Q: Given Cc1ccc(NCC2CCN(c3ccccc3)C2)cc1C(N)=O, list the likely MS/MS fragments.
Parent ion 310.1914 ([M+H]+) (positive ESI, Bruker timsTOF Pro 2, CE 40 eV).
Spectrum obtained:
mz = { 104.050,106.066,120.081,132.081,145.088,146.097,148.076,158.097,160.112,163.087,200.107 };
intensity = { 222,281,1000,341,153,546,287,705,710,614,357 };
ion = ["C7H6N+","C7H8N+","C8H10N+","C9H10N+","C10H11N+","C10H12N+","C9H10NO+","C11H12N+","C11H14N+","C9H11N2O+","C13H14NO+"]
